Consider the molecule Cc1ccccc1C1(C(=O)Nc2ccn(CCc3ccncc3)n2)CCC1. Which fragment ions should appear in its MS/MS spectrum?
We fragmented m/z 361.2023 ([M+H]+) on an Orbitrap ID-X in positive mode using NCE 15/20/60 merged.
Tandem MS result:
Abundant (> 30 %) at m/z 106.0648 [C7H8N+], 256.1446 [C15H18N3O+].
Less abundant (5–30 %) at m/z 129.0695 [C10H9+], 131.0852 [C10H11+].
Low abundance (≤ 5 %) at m/z 84.0553 [C3H6N3+], 117.0695 [C9H9+], 145.1009 [C11H13+], 361.2024 [C22H25N4O+].
